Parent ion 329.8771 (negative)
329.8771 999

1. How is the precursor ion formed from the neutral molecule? [M-H]-
2. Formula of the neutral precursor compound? C10H7Br2NO2
3. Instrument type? Orbitrap ID-X
4. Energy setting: 20% (normalized)
